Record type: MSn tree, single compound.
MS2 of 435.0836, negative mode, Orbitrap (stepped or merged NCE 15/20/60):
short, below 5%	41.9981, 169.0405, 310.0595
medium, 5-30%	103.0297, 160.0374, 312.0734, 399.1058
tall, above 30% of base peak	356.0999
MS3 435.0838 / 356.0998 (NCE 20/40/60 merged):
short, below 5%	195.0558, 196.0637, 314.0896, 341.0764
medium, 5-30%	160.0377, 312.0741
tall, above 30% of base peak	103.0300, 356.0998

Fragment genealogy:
C20H15ClF3N4O2-, minus CH2ClNO gives C19H13F3N3O-
ADDUCT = [M+Cl]-
FORMULA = C20H15F3N4O2
SMILES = CC(=O)C1=C(C)N(c2cccc(C(F)(F)F)c2)C(=O)NC1c1ccc(C#N)nc1
